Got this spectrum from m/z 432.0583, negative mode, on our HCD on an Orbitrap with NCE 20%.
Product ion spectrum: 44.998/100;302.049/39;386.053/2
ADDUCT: [M+HCOO]-
NEUTRAL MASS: 387.0599
FORMULA: C19H17NO4S2
FRAGMENTS: 302.049 C15H12NO4S-
SMILES: C1COc2cccc(C(=O)NCC(O)(c3ccsc3)c3cccs3)c2O1
